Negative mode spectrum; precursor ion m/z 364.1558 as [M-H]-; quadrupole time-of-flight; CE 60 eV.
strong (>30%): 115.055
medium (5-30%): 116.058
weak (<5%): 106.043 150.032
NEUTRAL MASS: 365.1627
PRECURSOR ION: C22H22NO4-
FRAGMENTS: 115.055 C9H7-; 106.043 C7H6O-
FORMULA: C22H23NO4
RDBE: 12
GROUPS: carboxylic acid; amide; methoxy; benzene ring
SMILES: COc1cc(C(=O)O)ccc1CCNC(=O)C1CC12CCc1ccccc12
